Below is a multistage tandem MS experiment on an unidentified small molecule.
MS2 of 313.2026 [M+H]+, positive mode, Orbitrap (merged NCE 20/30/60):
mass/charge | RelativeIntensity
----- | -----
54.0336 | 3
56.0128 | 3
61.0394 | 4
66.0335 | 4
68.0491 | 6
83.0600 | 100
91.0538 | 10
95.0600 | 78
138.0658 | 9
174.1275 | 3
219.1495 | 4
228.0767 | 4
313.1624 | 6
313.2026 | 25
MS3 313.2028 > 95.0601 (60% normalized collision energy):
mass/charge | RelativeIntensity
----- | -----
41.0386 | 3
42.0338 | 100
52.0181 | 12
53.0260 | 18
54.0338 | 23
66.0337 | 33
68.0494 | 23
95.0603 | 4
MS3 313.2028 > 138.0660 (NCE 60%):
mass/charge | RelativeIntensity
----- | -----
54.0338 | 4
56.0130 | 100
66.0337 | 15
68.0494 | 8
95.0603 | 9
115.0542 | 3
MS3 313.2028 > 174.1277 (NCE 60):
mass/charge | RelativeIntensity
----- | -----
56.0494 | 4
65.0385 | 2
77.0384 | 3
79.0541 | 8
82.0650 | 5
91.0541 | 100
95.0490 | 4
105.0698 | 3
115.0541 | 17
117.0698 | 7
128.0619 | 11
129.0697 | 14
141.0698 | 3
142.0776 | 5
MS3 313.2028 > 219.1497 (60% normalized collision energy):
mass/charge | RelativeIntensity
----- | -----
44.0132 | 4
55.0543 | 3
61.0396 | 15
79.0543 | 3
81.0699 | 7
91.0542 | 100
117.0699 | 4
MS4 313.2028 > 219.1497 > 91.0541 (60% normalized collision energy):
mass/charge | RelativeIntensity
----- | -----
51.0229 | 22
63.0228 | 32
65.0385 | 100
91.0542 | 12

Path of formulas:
C18H25N4O+ -(C13H18N2O)-> C5H7N2+
C18H25N4O+ -(C12H17N)-> C6H8N3O+
C18H25N4O+ -(C6H9N3O)-> C12H16N+
C18H25N4O+ -(C5H6N2)-> C13H19N2O+ -(C6H12N2O)-> C7H7+
Formula: C18H24N4O
Smiles: Cc1[nH]ncc1CNC(=O)NC1CCC(c2ccccc2)CC1
